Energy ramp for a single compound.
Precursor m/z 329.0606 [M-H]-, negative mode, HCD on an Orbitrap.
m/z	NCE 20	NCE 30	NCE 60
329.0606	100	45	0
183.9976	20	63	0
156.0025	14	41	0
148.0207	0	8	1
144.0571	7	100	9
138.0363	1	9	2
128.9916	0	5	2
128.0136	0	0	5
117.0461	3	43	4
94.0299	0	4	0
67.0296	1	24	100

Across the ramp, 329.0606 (C16H11ClFN4O-) is the base peak at the low end and 67.0296 (C3H3N2-) at the high end.
Formula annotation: C16H12ClFN4O. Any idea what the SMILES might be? O=C(NCc1ccc(F)c(Cl)c1)c1ccc(-n2cccn2)nc1.
